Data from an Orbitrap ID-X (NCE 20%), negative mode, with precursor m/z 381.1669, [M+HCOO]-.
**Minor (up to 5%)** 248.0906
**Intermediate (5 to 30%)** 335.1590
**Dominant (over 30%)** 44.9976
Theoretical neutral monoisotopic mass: 336.1685. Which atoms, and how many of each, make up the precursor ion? C18H25N2O7-. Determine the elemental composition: C17H24N2O5. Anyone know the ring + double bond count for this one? 7. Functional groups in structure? amide, lactam, methoxy, benzene ring. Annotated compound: N-(2,5-DIMETHOXYBENZYL)-1-(2-METHOXYETHYL)-5-OXO-3-PYRROLIDINECARBOXAMIDE. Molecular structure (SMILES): COCCN1CC(C(=O)NCc2cc(OC)ccc2OC)CC1=O.
